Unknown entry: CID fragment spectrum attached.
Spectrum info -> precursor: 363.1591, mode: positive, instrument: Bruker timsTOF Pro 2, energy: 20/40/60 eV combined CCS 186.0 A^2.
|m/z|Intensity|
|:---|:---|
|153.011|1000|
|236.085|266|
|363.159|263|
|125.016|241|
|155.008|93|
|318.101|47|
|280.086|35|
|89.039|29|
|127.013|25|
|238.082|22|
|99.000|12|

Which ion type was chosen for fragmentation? [M+H]+
Write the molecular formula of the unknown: C18H23ClN4O2
Functional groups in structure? amide, tertiary amine, benzene ring, piperidine, aryl chloride
SMILES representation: Cc1ccc(C(=O)N2CCCCC2c2nnc(CN(C)C)o2)cc1Cl
